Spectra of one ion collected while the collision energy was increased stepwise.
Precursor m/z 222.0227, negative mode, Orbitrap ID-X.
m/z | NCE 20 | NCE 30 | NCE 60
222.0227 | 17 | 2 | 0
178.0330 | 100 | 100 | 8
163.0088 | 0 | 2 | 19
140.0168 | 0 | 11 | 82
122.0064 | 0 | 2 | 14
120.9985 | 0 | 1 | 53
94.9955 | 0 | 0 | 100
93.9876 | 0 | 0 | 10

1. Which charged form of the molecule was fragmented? [M-H]-
2. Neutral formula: C10H9NO3S
3. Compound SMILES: CC1Sc2ccc(C(=O)O)cc2NC1=O
4. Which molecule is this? 2-methyl-3-oxo-3,4-dihydro-2H-1,4-benzothiazine-6-carboxylic acid
